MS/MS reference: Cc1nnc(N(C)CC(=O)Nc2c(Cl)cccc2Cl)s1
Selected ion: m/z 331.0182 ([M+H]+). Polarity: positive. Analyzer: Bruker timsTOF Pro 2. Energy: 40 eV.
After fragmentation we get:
142.0438 | 100%;
99.0012 | 74%;
69.0449 | 8%;
71.9905 | 3%
CCS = 166.9
